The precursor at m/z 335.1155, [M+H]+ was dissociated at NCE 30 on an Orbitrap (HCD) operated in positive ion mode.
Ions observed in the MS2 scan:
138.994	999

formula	C17H19ClN2O3
smiles	CC12CCC(C(=O)N(NC(=O)c3ccccc3Cl)C1=O)C2(C)C
